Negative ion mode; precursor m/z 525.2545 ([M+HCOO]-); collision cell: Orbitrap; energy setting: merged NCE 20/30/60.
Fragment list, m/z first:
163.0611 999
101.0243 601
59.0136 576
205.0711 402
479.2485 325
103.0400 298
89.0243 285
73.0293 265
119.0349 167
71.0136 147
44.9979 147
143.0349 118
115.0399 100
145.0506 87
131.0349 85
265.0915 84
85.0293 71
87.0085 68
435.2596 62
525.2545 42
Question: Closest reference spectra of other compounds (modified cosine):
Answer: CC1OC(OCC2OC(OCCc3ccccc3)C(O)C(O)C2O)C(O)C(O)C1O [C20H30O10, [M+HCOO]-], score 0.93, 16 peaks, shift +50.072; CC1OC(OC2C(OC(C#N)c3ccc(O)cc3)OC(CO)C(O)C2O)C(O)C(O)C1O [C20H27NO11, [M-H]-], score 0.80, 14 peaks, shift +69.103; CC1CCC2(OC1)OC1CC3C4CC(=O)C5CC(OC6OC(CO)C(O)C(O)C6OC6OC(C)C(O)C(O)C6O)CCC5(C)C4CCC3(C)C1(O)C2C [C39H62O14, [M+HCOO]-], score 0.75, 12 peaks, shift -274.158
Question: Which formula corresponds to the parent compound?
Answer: C22H40O11
Question: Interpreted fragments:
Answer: 163.0611 C6H11O5-, 101.0243 C4H5O3-, 59.0136 C2H3O2-
Question: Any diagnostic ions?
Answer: 59.0136 = acetate or sugar cross-ring ion
Question: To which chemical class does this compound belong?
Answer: Lipids and lipid-like molecules > Fatty Acyls > Fatty acyl glycosides
Question: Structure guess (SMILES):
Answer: OC1C(O)C(COC2OC(C)C(O)C(O)C2O)OC(OCCC(C)=CCCC(C)(C)O)C1O
